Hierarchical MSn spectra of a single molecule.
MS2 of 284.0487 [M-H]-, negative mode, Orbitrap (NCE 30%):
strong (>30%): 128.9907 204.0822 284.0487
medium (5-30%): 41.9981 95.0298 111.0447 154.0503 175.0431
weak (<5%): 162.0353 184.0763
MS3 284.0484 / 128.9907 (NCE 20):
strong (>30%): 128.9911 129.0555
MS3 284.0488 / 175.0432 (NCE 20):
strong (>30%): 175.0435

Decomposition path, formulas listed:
C13H12ClFNO3-, minus C7H9NO3 gives C6H3ClF-
FORMULA: C13H13ClFNO3
SMILES: O=C(NC1(C(=O)O)CCCC1)c1cccc(F)c1Cl
